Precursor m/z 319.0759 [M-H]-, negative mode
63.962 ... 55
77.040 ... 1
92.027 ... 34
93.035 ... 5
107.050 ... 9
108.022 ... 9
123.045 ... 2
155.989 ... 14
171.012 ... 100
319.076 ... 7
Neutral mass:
320.0831
Elemental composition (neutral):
C15H16N2O4S
Precursor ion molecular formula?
C15H15N2O4S-
Which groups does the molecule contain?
amide; methoxy; sulfonamide; benzene ring
Identify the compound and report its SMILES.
COc1ccc(S(=O)(=O)NNC(=O)c2ccccc2C)cc1
Instrument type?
Orbitrap ID-X, MSn scans merged into one pseudo-MS2
CE:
merged NCE 20/30/40/60
